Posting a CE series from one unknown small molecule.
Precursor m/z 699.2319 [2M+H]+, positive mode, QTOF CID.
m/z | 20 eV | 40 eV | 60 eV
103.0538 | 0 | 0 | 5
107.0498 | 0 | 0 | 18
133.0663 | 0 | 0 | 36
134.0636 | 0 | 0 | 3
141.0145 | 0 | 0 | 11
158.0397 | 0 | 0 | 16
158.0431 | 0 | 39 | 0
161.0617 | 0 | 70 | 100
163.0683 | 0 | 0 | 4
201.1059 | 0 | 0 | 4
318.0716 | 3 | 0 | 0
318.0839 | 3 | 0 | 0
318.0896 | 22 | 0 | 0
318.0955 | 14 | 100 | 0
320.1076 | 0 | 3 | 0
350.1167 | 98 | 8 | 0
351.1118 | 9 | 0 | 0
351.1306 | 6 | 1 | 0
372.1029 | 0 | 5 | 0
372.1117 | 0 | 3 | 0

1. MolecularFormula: C18H17F2NO4
2. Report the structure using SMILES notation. COC(=O)C(CNC(=O)c1c(F)cccc1F)Cc1ccc(O)cc1
3. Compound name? methyl 3-[(2,6-difluorophenyl)formamido]-2-[(4-hydroxyphenyl)methyl]propanoate
